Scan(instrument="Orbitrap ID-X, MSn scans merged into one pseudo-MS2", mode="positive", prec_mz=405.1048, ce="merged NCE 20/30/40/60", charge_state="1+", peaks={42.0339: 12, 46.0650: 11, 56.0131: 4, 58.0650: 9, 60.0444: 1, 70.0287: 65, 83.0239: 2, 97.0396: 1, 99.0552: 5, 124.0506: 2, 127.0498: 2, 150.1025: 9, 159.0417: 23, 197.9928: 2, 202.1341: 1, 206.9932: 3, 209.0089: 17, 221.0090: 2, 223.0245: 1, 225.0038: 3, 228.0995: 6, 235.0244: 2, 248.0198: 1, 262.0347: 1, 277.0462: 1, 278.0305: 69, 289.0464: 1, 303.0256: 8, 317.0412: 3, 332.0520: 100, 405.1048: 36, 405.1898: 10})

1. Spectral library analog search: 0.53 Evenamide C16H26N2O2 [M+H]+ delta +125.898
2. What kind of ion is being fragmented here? [M+H]+
3. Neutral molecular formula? C15H16ClF3N6O2
4. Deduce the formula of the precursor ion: C15H17ClF3N6O2+
5. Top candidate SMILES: CN(C)C(=O)Cn1nc2n(c1=O)CCN(c1ncc(C(F)(F)F)cc1Cl)C2
